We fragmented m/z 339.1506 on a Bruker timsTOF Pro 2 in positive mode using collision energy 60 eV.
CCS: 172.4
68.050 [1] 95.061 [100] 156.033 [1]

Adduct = [M+H]+
Formula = C15H20ClFN6
Fragments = 95.061 C5H7N2+
Smiles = N1(Cc2ccnn2C)CC(F)CC1CN(C)c1ncc(Cl)cn1
